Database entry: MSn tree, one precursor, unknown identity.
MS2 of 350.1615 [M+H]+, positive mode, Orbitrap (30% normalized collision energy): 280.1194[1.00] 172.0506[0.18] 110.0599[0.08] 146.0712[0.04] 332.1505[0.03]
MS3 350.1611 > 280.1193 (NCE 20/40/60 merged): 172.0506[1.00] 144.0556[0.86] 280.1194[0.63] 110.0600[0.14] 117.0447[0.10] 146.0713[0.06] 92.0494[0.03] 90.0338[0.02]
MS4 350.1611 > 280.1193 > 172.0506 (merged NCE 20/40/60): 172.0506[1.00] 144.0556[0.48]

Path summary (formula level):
C19H20N5O2+ -(C4H6O)-> C15H14N5O+ -(C6H8N2)-> C9H6N3O+
Formula	C19H19N5O2
Smiles	CC(C)C(=O)Nc1cccc(NC(=O)c2cccc(-c3ncn[nH]3)c2)c1
